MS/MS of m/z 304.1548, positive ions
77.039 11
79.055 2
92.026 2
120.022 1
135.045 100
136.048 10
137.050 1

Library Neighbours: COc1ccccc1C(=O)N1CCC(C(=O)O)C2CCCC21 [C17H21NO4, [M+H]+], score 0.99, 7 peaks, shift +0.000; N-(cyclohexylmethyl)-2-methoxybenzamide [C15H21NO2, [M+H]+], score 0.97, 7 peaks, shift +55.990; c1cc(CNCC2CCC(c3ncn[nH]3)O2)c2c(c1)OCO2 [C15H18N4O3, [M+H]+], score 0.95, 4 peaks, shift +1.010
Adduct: [M+H]+
Candidate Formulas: C10H21N7O2S (-0.7 ppm), C17H21NO4 (+1.5 ppm), C10H18F5N5 (-2.4 ppm), C17H22ClN3 (-8.9 ppm), C15H20F3NO2 (+9.6 ppm); 23 CHNOPSFCl formulas within 10 ppm
Formula: C17H21NO4
Precursor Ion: C17H22NO4+
Smiles: COc1ccccc1C(=O)N1C(C(=O)O)CC2CCCCC21
Name: 1-(2-methoxybenzoyl)-octahydro-1H-indole-2-carboxylic acid
Instrument: Bruker timsTOF Pro 2
Collision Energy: 40 eV
Ccs: 166.6
